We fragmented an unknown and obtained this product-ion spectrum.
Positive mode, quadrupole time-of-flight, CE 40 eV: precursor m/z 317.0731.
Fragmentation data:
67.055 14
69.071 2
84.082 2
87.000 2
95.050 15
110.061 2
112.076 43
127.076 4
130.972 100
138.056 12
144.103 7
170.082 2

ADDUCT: [M+H]+
FORMULA: C13H17ClN2O3S
SMILES: COC(=O)C1CCC(NC(=O)NCc2ccc(Cl)s2)C1
